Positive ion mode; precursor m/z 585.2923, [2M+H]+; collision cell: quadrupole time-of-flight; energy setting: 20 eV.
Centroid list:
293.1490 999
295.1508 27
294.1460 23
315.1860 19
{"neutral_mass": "292.1423", "formula": "C15H20N2O4", "precursor_ion": "C30H41N4O8+", "fragments": "293.1490 C15H21N2O4+", "rdbe": "7"}
